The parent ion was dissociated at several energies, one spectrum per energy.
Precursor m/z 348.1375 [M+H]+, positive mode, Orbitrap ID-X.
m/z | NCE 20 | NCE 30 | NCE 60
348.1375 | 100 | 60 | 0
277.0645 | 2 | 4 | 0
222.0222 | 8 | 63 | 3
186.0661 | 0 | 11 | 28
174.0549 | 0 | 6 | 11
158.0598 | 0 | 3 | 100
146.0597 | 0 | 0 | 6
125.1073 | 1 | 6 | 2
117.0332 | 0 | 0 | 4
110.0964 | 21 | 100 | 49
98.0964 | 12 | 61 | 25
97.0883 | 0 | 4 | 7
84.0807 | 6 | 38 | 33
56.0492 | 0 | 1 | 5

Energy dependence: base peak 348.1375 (C17H22N3O3S+) at low CE -> 158.0598 (C10H8NO+) at high CE.
fragments: 222.0222 C10H8NO3S+; 158.0598 C10H8NO+; 110.0964 C7H12N+; 98.0964 C6H12N+; 84.0807 C5H10N+
formula: C17H21N3O3S
smiles: Cc1nc(-c2ccc(S(=O)(=O)N3CC(N4CCCC4)C3)cc2)co1
